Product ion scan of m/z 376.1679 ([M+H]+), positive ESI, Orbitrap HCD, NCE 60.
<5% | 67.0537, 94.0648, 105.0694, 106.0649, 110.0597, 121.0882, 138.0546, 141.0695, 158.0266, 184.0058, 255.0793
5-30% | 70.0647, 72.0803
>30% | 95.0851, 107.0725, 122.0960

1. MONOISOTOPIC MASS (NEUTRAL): 375.1617
2. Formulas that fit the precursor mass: C16H23F2N3O5 (+0.1 ppm), C11H29N5O5S2 (-1.0 ppm), C19H25N3O3S (-2.8 ppm); 43 CHNOPSFCl formulas within 5 ppm
3. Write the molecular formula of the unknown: C19H25N3O3S
4. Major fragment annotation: 122.0960 C8H12N+, 121.0882 C8H11N+, 107.0725 C7H9N+, 72.0803 C4H10N+, 70.0647 C4H8N+
5. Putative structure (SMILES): Cc1cccc(NC(=O)c2[nH]c(C)c(S(=O)(=O)N3CCCC3)c2C)c1C
6. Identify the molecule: N-(2,3-DIMETHYLPHENYL)-3,5-DIMETHYL-4-(PYRROLIDINE-1-SULFONYL)-1H-PYRROLE-2-CARBOXAMIDE
